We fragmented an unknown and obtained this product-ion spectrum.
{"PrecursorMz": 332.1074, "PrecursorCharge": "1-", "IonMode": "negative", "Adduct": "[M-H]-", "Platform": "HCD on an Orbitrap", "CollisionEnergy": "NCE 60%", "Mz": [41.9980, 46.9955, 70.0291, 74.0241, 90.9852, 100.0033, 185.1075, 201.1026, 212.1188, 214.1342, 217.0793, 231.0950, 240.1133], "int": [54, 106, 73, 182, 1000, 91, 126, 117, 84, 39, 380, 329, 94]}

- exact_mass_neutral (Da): 333.1147
- Major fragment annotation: 231.0950 C13H15N2S-, 74.0241 C2H4NO2-, 46.9955 CH3S-, 41.9980 CNO-
- Give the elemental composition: C16H19N3O3S
- Functional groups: carboxylic acid; amide; nitrile; thioether; pyridine
- Top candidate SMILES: CCC1CCc2nc(SCC(=O)NCC(=O)O)c(C#N)cc2C1
